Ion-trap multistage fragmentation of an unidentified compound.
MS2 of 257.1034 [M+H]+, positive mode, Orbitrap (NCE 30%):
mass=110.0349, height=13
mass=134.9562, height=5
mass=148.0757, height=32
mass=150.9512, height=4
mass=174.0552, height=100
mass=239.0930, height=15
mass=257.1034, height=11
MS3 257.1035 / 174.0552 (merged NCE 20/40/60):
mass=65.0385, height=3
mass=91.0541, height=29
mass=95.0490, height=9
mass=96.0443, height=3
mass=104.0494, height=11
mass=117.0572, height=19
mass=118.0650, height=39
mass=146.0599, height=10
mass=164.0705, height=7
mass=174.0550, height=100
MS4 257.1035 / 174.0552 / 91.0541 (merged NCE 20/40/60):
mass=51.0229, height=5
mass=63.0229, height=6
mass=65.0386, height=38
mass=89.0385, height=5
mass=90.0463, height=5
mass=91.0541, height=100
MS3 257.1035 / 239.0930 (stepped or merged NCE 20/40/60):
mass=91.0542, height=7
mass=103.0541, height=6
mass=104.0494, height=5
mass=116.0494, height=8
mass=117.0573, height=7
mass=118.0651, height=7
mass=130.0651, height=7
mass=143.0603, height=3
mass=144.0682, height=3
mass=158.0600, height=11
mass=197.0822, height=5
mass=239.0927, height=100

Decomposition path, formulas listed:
C13H13N4O2+, minus C3H5N3 gives C10H8NO2+, minus C3HNO2 gives C7H7+
C13H13N4O2+, minus H2O gives C13H11N4O+
Formula	C13H12N4O2
Smiles	O=C1CCc2cc(C(=O)Nc3ccn[nH]3)ccc2N1
